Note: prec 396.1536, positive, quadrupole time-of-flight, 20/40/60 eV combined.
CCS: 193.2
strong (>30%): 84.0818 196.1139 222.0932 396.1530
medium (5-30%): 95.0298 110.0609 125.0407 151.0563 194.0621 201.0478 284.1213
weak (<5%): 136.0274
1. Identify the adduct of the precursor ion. [M+H]+
2. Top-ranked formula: C19H20F3N3O3
3. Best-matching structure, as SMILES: O=C(Nc1cccnc1OCC(F)F)N1CCC(Oc2ccc(F)cc2)CC1
